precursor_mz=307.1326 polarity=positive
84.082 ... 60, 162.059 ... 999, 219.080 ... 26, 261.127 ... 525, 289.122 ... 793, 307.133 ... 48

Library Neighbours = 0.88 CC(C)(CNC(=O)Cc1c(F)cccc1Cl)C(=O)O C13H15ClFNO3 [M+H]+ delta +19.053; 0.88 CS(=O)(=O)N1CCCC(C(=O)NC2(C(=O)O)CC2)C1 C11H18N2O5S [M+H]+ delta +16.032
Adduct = [M+H]+
Formula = C12H22N2O5S
Precursor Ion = C12H23N2O5S+
Fragments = 289.122 C12H21N2O4S+; 261.127 C11H21N2O3S+; 162.059 C6H12NO2S+; 84.082 C5H10N+
Diagnostic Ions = 84.082 = tetrahydropyridinium (piperidine type)
Smiles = CC(C)(CNC(=O)C1CCCCN1S(C)(=O)=O)C(=O)O
Instrument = Bruker timsTOF Pro 2
Collision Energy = 20 eV
Ccs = 164.3
